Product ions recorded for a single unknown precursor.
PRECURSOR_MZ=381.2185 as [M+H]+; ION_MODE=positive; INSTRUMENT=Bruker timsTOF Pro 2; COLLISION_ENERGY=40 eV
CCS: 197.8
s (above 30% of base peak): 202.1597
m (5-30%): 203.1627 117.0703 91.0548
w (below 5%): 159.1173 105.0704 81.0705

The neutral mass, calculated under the [M+H]+ assumption, is 381.2185 - 1.0073 = 380.2112 Da.
We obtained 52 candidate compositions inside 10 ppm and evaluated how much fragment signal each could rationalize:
C20H29FN2O4 +0.2 ppm, 100%
C16H28N8OS +1.4 ppm, 100%
C23H28N2O3 +3.2 ppm, 100%
C21H30F2N2S +3.8 ppm, 100%
Parsimony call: C23H28N2O3 (+3.2 ppm, RDBE 11) beats C20H29FN2O4, which covers the fragments equally but needs more heteroatom kinds.
Peak-by-peak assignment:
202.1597 C14H20N+, loss of C9H9NO3
117.0703 C9H9+, loss of C14H20N2O3
91.0548 C7H7+, loss of C16H22N2O3; benzyl/tropylium
Fragment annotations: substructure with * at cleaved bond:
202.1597 *C(C)N1CCCC(C)(c2ccccc2)C1
91.0548 *Cc1ccc(*)cc1
The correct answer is 4-{[2-(3-methyl-3-phenylpiperidin-1-yl)propanamido]methyl}benzoic acid, C23H28N2O3, SMILES CC(C(=O)NCc1ccc(C(=O)O)cc1)N1CCCC(C)(c2ccccc2)C1.
